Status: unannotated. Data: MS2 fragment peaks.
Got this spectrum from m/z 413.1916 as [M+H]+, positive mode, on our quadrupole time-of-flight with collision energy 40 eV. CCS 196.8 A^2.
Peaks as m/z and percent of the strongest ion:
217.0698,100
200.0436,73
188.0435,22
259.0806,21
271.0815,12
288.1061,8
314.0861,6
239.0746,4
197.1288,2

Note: [M+H]+ assumed; M = 413.1916 - 1.0073 = 412.1843 Da.
Mass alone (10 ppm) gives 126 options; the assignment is C18H23F3N6O2, error +2.1 ppm, RDBE 9.
Diagnostic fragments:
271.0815 C11H10F3N4O+, loss of C7H14N2O
259.0806 C10H10F3N4O+, loss of C8H14N2O
217.0698 C8H8F3N4+, loss of C10H16N2O2
200.0436 C8H5F3N3+, loss of C10H19N3O2
188.0435 C7H5F3N3+, loss of C11H19N3O2
Q: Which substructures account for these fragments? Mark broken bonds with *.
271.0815 *CCC(=O)NCc1nnc2ccc(C(F)(F)F)cn12
259.0806 *CC(=O)NCc1nnc2ccc(C(F)(F)F)cn12
217.0698 *NCc1nnc2ccc(C(F)(F)F)cn12
200.0436 *Cc1nnc2ccc(C(F)(F)F)cn12
The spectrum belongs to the C18H23F3N6O2 compound O=C(CCNC(=O)NC1CCCCC1)NCc1nnc2ccc(C(F)(F)F)cn12.
